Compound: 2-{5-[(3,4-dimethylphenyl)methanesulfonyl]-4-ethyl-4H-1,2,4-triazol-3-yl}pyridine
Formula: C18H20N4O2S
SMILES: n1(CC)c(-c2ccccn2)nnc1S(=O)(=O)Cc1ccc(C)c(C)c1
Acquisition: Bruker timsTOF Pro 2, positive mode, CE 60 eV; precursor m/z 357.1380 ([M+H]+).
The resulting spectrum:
119.086 / 100, 91.055 / 35, 105.046 / 30, 131.061 / 28, 104.055 / 22, 78.035 / 13, 117.070 / 9, 147.067 / 8, 103.055 / 7, 77.039 / 6, 92.052 / 6, 93.071 / 3, 115.055 / 3, 79.055 / 3
Collision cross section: 268.0
